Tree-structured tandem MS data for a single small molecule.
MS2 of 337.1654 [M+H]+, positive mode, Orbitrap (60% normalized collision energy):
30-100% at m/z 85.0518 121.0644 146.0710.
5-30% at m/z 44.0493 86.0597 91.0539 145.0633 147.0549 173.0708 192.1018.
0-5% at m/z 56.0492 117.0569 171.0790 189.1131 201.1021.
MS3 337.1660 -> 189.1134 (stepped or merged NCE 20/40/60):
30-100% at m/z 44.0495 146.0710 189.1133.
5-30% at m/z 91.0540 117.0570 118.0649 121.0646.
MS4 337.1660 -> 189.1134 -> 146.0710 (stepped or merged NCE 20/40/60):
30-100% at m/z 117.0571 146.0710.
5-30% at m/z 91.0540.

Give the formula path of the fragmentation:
C19H21N4O2+ -(C9H8O2)-> C10H13N4+ -(C2H5N)-> C8H8N3+
1. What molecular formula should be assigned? C19H20N4O2
2. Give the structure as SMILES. Cc1ccccc1OCC(=O)NCCn1ccc(-c2ccccn2)n1
